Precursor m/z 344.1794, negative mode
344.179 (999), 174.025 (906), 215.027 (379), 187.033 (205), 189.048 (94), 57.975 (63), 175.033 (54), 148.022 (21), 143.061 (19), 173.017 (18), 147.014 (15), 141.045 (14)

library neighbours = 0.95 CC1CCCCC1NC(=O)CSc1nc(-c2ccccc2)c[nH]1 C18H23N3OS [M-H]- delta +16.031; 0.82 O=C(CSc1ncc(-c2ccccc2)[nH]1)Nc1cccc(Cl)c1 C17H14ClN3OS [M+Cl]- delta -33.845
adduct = [M-H]-
candidate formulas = C18H29ClFNO2 (-1.2 ppm), C19H27N3OS (-2.3 ppm), C13H26F3N3O4 (-2.5 ppm); 19 CHNOPSFCl formulas within 5 ppm
formula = C19H27N3OS
precursor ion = C19H26N3OS-
smiles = CC(C)(C)CC(C)(C)NC(=O)CSc1ncc(-c2ccccc2)[nH]1
instrument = Orbitrap ID-X
collision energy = stepped or merged NCE 20/45/60
